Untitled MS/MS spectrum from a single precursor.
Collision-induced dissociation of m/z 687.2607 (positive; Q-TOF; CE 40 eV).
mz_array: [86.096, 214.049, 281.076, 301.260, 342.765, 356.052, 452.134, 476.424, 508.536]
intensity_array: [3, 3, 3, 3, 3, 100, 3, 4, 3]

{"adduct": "[2M+Na]+", "neutral_mass": "332.1348", "precursor_ion": "C30H38F6N4NaO6+", "fragments": "86.096 C5H12N+", "formula": "C15H19F3N2O3", "rdbe": "6", "smiles": "CNC(=O)C(CC(C)C)NC(=O)c1ccc(C(F)(F)F)cc1O"}
